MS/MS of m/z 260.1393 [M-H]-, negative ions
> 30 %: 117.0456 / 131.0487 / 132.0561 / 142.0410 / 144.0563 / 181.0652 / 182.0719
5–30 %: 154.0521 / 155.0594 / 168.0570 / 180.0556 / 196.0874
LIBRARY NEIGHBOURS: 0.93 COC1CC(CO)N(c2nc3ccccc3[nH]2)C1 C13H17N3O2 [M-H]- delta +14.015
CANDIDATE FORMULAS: C9H20ClN7 (-1.1 ppm), C14H19N3O2 (-4.4 ppm), C10H15N9 (+5.9 ppm); 8 CHNOPSFCl formulas within 10 ppm
FORMULA: C14H19N3O2
FRAGMENTS: 144.0563 C8H6N3-; 142.0410 C8H4N3-; 117.0456 C7H5N2-
RDBE: 7
SMILES: c1(N2CC(OC)CC2COC)nc2ccccc2[nH]1
INSTRUMENT: Bruker timsTOF Pro 2
COLLISION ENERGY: 60 eV
CCS: 164.3
